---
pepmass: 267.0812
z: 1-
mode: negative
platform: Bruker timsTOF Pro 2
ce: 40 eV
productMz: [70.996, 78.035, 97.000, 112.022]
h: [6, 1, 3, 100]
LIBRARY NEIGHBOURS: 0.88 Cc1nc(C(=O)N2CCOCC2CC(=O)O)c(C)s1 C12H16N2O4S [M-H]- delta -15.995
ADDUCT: [M-H]-
FORMULA: C12H16N2O3S
FRAGMENTS: 112.022 C5H6NS-
SMILES: Cc1nc(C(=O)N2CCCC(C(=O)O)C2)c(C)s1
